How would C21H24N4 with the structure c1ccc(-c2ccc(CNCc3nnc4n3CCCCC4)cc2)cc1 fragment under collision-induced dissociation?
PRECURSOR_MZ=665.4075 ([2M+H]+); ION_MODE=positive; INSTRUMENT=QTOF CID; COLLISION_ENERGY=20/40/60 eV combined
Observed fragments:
>30% | 333.208 [C21H25N4+]
5-30% | 138.103 [C7H12N3+] 167.087 [C13H11+]
Collision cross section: 255.1
